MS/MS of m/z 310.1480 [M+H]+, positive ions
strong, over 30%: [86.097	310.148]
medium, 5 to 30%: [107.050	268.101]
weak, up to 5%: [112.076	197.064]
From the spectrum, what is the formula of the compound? C16H23NO3S
Functional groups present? amide, sulfone, benzene ring
Structure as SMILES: CCN(C(=O)Cc1ccc(S(=O)(=O)C(C)C)cc1)C1CC1
Which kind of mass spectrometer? Bruker timsTOF Pro 2
Collision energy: 20 eV
Collision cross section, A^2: 179.4
